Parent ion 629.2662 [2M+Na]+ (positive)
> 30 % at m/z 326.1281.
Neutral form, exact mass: 303.1383
Based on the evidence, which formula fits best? C16H18FN3O2
Which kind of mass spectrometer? Bruker timsTOF Pro 2
CE: 20/40/60 eV combined
CCS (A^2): 233.5
